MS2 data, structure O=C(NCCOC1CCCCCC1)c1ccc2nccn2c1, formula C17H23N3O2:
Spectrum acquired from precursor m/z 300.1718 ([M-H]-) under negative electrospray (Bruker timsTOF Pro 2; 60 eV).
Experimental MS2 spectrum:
130.0415 2 C7H4N3-
117.0461 100 C7H5N2-
111.0806 10 C7H11O-
91.0295 15
83.0532 5
